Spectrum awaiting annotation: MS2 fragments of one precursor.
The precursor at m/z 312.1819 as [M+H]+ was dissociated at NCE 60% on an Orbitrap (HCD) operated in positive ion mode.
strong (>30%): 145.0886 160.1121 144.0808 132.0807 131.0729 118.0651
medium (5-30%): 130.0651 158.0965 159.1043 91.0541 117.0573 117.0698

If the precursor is [M+H]+, then M = 312.1819 - 1.0073 = 311.1746 Da.
Formula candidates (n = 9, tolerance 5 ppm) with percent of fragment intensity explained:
C17H21N5O 0.0 ppm, 100%
C9H23ClFN9 -0.9 ppm, 75%
C17H29NS2 +1.5 ppm, 73%
C14H22FN5O2 -3.6 ppm, 100%
Candidate C17H21N5O preferred (0.0 ppm, RDBE 10); candidates such as C14H22FN5O2 achieve the same coverage only with more heteroatom kinds.
Proposed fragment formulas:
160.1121 C11H14N+, loss of C6H8N4O
145.0886 C10H11N+, loss of C7H11N4O
144.0808 C10H10N+, loss of C7H12N4O
132.0807 C9H10N+, loss of C8H12N4O
131.0729 C9H9N+, loss of C8H13N4O
130.0651 C9H8N+, loss of C8H14N4O
118.0651 C8H8N+, loss of C9H14N4O
We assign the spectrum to N,N-dimethyl-4-{1-[3-(1H-1,2,4-triazol-1-yl)azetidine-1-carbonyl]cyclopropyl}aniline, formula C17H21N5O, SMILES CN(C)c1ccc(C2(C(=O)N3CC(n4cncn4)C3)CC2)cc1.
